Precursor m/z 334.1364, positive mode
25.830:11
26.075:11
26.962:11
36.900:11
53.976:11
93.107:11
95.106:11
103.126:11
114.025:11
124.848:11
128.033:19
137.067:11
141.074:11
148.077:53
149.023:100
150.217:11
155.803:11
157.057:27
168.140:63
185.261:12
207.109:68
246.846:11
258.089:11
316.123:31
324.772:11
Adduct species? [M+H]+. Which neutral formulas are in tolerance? C17H17F2N3O2 (+0.7 ppm), C14H24ClN3O2S (+4.0 ppm), C10H20N7O4P (-6.9 ppm); 53 CHNOPSFCl formulas within 10 ppm. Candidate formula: C17H17F2N3O2. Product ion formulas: 316.123 C17H16F2N3O+, 157.057 C7H7F2N2+. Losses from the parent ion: H2O (water) to 316.123. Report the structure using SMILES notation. CC(=O)Nc1cc(F)c(F)cc1NCC(=O)N(C)c1ccccc1. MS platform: Bruker timsTOF Pro 2. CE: stepped 20/40/60 eV. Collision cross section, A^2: 190.7.
